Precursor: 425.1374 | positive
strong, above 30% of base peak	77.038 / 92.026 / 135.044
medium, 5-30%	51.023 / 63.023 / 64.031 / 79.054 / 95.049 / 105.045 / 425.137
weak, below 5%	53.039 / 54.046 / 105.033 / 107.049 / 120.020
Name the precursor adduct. [M+H]+
Candidate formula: C22H21ClN4O3
Single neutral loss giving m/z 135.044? C14H15ClN4O
Any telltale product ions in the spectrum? 135.044 = methylenedioxybenzyl or methoxybenzoyl, 105.033 = benzoyl, 77.038 = phenyl
Putative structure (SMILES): c1ccc(C(=O)N2CCN(c3ccc(=O)n(-c4cccc(Cl)c4)n3)CC2)c(OC)c1
So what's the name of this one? 2-(3-CHLOROPHENYL)-6-[4-(2-METHOXYBENZOYL)PIPERAZIN-1-YL]-2,3-DIHYDROPYRIDAZIN-3-ONE
Instrument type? Orbitrap ID-X, MSn scans merged into one pseudo-MS2
Collision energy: stepped or merged NCE 20/30/40/60
